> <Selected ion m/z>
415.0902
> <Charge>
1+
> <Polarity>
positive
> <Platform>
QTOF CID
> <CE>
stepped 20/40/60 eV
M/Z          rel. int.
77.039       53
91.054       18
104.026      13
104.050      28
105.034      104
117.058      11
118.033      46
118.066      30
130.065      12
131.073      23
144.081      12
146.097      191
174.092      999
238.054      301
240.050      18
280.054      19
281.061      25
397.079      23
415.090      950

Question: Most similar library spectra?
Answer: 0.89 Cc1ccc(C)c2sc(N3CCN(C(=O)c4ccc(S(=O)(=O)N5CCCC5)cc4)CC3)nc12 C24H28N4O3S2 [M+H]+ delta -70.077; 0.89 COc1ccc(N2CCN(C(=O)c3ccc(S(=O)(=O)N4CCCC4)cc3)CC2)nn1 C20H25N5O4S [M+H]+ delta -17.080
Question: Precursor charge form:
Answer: [M+H]+
Question: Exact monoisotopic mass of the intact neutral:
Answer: 414.0820
Question: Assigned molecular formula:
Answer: C19H18N4O3S2
Question: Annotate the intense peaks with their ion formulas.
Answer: 238.054 C11H12NO3S+; 118.033 C4H8NOS+; 105.034 C7H5O+; 77.039 C6H5+
Question: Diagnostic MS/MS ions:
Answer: 105.034 = benzoyl, 77.039 = phenyl
Question: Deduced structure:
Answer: O=C(Nc1nc(-c2ccccn2)cs1)c1ccc(S(=O)(=O)N2CCCC2)cc1
